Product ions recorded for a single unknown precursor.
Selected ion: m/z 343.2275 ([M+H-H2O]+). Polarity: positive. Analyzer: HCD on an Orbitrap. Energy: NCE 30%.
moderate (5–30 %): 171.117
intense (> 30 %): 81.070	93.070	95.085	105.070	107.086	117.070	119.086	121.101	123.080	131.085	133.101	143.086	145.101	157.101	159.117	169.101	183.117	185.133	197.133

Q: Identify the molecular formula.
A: C22H32O4
Q: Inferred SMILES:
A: CC#CCC(C)C(O)C=CC1C(O)CC2CC(=CCCCC(=O)O)CC21
Q: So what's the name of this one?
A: Iloprost
